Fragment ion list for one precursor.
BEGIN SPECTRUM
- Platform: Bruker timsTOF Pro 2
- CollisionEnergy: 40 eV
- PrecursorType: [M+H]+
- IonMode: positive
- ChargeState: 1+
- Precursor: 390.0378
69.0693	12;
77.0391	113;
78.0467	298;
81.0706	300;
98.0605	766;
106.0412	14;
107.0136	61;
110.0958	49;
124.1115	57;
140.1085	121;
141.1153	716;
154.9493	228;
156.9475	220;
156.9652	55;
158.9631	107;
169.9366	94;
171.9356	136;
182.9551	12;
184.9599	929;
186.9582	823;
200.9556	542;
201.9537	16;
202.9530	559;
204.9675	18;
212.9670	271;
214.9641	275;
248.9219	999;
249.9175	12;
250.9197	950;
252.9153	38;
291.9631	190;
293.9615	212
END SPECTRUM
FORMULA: C15H20BrNO4S
GROUPS: methoxy; sulfonamide; benzene ring; morpholine; aryl bromide
SMILES: c1cc(S(=O)(=O)N2CCOC3CCCCC32)cc(Br)c1OC
